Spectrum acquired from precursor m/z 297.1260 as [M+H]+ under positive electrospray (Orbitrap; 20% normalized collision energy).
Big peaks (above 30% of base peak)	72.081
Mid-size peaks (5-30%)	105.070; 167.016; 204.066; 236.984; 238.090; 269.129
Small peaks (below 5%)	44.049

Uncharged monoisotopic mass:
296.1195
Give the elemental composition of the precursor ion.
C14H21N2O3S+
For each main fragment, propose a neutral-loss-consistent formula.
238.090 C12H16NO2S+; 167.016 C8H7O2S+; 105.070 C8H9+; 72.081 C4H10N+
Write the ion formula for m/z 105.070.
C8H9+
Interpret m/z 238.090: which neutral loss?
C2H5NO
Which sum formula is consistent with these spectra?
C14H20N2O3S
What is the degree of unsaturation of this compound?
6
Which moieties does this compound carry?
amide; sulfonamide; benzene ring
Predicted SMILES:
C=Cc1ccc(S(=O)(=O)N(CCC)CC(=O)NC)cc1
